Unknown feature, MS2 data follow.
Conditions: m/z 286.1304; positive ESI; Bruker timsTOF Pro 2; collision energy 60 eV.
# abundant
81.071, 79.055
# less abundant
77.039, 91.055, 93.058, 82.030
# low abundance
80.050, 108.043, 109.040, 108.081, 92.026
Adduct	[M+H]+
Precursor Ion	C14H16N5O2+
Formula	C14H15N5O2
Smiles	COc1cnc(-c2noc(C3(C#N)CCCCC3)n2)cn1
Name	1-[3-(5-methoxypyrazin-2-yl)-1,2,4-oxadiazol-5-yl]cyclohexane-1-carbonitrile
